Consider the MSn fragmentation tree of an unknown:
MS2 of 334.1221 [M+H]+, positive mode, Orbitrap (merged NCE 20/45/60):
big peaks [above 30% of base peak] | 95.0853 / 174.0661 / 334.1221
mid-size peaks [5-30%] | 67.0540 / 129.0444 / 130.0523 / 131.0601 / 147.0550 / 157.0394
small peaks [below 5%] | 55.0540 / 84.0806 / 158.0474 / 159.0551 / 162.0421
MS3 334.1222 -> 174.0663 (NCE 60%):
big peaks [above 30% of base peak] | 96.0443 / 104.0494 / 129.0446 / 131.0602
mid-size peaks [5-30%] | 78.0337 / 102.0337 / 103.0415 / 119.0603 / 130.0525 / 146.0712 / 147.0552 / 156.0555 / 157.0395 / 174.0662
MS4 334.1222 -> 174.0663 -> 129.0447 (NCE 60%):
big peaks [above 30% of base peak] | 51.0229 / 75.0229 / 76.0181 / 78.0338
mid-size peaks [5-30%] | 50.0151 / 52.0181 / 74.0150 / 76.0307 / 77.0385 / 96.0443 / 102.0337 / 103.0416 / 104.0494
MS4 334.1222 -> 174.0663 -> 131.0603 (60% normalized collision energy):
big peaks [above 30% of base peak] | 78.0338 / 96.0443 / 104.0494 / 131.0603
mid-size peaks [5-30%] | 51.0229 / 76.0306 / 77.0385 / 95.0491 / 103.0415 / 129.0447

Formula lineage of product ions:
C16H20N3O3S+ -(C7H12O2S)-> C9H8N3O+ -(CH3NO)-> C8H5N2+
C16H20N3O3S+ -(C7H12O2S)-> C9H8N3O+ -(CHNO)-> C8H7N2+
{"formula": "C16H19N3O3S", "smiles": "C1CC(NC(=O)c2ccnc3ccncc23)CC(C)(C)S1(=O)=O"}
